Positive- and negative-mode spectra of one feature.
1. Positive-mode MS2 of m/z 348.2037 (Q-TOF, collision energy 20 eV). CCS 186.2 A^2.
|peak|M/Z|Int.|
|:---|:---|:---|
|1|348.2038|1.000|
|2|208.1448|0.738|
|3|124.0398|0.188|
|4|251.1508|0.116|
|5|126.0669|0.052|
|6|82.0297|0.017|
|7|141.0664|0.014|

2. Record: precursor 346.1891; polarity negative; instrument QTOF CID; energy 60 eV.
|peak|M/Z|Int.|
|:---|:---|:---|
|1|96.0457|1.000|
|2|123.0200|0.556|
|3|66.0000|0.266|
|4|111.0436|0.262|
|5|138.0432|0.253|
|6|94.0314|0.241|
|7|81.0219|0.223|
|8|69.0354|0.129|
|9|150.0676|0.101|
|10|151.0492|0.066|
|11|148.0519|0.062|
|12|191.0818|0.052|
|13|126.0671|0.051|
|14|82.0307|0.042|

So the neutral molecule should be 347.1964 from 348.2037 as [M+H]+; 347.1964 from 346.1891 as [M-H]-.
Molecular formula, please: C17H25N5O3
Annotate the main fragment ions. from the [M-H]- precursor, 150.0676 C7H8N3O-; 123.0200 C5H3N2O2-; 96.0457 C5H6NO-; 94.0314 C5H4NO-; 69.0354 C4H5O-
Structure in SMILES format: Cc1noc(C)c1C(=O)NC1CCCCC1Cc1nn(C)c(=O)n1C
